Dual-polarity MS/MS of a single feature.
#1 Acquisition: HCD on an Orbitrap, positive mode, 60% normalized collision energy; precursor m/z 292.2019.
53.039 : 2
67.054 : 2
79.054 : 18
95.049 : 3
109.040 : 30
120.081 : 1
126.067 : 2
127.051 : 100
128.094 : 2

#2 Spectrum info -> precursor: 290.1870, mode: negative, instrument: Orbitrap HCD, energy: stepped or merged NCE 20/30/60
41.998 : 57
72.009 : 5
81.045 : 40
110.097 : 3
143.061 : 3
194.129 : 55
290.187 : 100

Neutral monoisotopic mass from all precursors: 291.1946 from 292.2019 as [M+H]+; 291.1943 from 290.1870 as [M-H]-.
1. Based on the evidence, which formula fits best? C16H25N3O2
2. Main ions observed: from the [M+H]+ precursor, 109.040 C5H5N2O+; 95.049 C6H7O+; 79.054 C6H7+
3. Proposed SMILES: CCC(CC)n1nc(C)cc1C(=O)NC1C=CC(CO)C1
